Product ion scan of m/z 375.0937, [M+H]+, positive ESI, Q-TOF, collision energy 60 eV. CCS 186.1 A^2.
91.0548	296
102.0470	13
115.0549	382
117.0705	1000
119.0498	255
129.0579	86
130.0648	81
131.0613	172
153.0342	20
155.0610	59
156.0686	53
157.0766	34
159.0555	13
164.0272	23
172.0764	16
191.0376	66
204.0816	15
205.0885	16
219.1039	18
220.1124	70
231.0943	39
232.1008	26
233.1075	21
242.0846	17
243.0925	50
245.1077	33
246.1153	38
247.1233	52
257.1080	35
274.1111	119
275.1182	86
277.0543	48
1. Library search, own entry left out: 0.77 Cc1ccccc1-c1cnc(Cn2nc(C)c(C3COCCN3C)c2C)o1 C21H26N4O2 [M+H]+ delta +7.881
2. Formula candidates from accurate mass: C19H19ClN2O2S (+2.3 ppm), C8H19Cl2F3N6O3 (+4.4 ppm), C12H22Cl2FN4O2P (+6.1 ppm), C19H16F2N2O2S (-9.7 ppm); 153 CHNOPSFCl formulas within 10 ppm
3. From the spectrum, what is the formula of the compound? C19H19ClN2O2S
4. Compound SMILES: c1cc(Cl)c(NCc2ncc(-c3ccc(C)cc3)o2)cc1CS(C)=O
5. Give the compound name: 2-chloro-5-(methanesulfinylmethyl)-N-{[5-(4-methylphenyl)-1,3-oxazol-2-yl]methyl}aniline
